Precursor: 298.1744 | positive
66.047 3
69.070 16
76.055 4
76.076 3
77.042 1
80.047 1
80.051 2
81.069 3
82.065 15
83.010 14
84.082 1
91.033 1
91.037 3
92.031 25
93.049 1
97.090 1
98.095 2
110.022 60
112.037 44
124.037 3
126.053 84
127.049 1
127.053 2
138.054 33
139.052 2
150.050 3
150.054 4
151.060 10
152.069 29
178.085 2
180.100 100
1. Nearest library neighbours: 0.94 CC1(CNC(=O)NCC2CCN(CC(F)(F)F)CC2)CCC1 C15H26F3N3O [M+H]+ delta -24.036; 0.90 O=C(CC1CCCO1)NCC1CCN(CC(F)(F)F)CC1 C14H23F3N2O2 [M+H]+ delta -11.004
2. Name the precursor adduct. [M+H]+
3. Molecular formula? C12H22F3N3O2
4. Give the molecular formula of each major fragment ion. 180.100 C8H13F3N+; 152.069 C6H9F3N+; 138.054 C5H7F3N+; 126.053 C4H7F3N+; 112.037 C3H5F3N+; 110.022 C3H3F3N+; 92.031 C3H4F2N+; 69.070 C5H9+
5. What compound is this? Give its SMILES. CC(CO)NC(=O)NCC1CCN(CC(F)(F)F)CC1
6. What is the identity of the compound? 3-[(2S)-1-hydroxypropan-2-yl]-1-{[1-(2,2,2-trifluoroethyl)piperidin-4-yl]methyl}urea
7. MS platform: Bruker timsTOF Pro 2
8. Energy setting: 60 eV
9. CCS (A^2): 161.8
